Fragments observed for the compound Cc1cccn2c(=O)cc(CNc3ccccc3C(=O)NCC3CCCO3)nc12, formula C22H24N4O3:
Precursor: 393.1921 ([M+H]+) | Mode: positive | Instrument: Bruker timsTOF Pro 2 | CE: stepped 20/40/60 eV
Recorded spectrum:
92.0495   11 = C6H6N+
119.0605   5 = C7H7N2+
120.0447   10 = C7H6NO+
133.0759   4 = C8H9N2+
145.0766   20 = C9H9N2+
173.0717   40 = C10H9N2O+
236.1184   8 = C15H14N3+
246.1039   6 = C16H12N3+
264.1134   9 = C16H14N3O+
274.0981   5 = C17H12N3O+
292.1088   100 = C17H14N3O2+
393.1922   47 = C22H25N4O3+
